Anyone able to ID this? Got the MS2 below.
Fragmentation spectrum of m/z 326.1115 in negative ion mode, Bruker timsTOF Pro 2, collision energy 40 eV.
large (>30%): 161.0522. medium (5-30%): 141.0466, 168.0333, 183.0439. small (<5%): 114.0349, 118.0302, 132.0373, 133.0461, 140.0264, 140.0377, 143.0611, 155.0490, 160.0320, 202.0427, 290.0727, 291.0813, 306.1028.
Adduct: [M-H]-. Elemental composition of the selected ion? C18H14F2N3O-. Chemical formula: C18H15F2N3O. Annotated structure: CC(NC(=O)c1c[nH]nc1-c1ccccc1F)c1cccc(F)c1.
